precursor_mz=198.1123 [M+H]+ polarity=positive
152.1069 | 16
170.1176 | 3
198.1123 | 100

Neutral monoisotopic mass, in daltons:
197.1052
Formulas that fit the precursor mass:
C8H17F2NS (+0.2 ppm), C10H15NO3 (-0.9 ppm), C5H16ClN5O (+3.5 ppm)
Neutral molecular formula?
C10H15NO3
What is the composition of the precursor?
C10H16NO3+
Assign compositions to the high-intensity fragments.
170.1176 C9H16NO2+; 152.1069 C9H14NO+
Structure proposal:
O=C1CCCCC2(C(=O)O)CCCN12
MS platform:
Orbitrap ID-X
Collision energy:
20% (normalized)
